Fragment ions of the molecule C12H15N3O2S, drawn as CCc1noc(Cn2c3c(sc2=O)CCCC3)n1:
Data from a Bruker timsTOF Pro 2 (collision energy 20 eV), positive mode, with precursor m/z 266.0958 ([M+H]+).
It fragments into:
{[108.0813, 0.14], [111.0560, 0.18], [112.0636, 0.13], [113.0717, 0.11], [140.0536, 0.31], [151.0871, 0.11], [155.0396, 0.03], [155.0643, 0.08], [156.0484, 1.00], [166.0321, 0.04], [168.0485, 0.59], [170.0441, 0.03], [183.0595, 0.09], [194.0276, 0.02], [196.0423, 0.04], [206.1292, 0.34], [220.0909, 0.03], [238.1009, 0.07], [266.0960, 0.69]}
Collision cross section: 157.6
